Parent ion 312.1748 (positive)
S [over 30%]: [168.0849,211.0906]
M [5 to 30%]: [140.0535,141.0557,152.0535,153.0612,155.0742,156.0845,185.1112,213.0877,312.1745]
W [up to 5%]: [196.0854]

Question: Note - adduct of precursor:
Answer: [M+H]+
Question: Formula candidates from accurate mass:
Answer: C13H19F2N7 (+1.7 ppm), C15H25N3O2S (+2.5 ppm), C14H30ClNO2S (-3.4 ppm); 24 CHNOPSFCl formulas within 10 ppm
Question: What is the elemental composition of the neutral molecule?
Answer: C15H25N3O2S
Question: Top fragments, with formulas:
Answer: 211.0906 C10H15N2OS+, 168.0849 C9H14NS+, 153.0612 C8H11NS+
Question: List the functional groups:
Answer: urea; thiazole
Question: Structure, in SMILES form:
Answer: CC(C)(C)c1csc(CCNC(=O)NCC2CCOC2)n1
Question: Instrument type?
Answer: Bruker timsTOF Pro 2
Question: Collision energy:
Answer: 20/40/60 eV combined
Question: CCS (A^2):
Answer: 176.3
